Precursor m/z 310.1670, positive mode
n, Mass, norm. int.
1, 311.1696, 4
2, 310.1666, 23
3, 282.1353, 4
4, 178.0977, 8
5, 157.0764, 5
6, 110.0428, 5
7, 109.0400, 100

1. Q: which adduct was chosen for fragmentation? [M+H]+
2. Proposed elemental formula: C17H19N5O
3. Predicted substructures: amide, aniline nitrogen, nitrile, benzene ring, pyrrolidine, pyrazole
4. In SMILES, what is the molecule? N1(C(=O)c2ccn(C)n2)CCC(N(C)c2cccc(C#N)c2)C1
5. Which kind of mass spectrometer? Bruker timsTOF Pro 2
6. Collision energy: stepped 20/40/60 eV
7. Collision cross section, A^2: 166.1
